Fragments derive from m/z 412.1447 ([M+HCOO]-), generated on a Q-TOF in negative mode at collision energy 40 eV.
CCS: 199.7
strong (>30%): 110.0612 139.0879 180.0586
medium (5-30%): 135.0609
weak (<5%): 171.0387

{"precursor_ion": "C19H24ClFN3O4-", "formula": "C18H23ClFN3O2", "smiles": "CC(C)(CNC(=O)N1CC(NC(=O)C2CC2)C1)c1cccc(Cl)c1F"}
